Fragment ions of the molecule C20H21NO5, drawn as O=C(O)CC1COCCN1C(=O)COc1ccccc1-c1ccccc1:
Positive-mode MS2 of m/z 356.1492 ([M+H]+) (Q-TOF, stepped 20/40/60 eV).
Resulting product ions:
msms:
  86.0608: 18  # C4H8NO+
  153.0704: 19  # C12H9+
  155.0861: 79  # C12H11+
  165.0706: 52  # C13H9+
  183.0808: 44  # C13H11O+
  296.1288: 100  # C18H18NO3+
  338.1393: 21  # C20H20NO4+
  356.1493: 36  # C20H22NO5+
CCS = 180.7
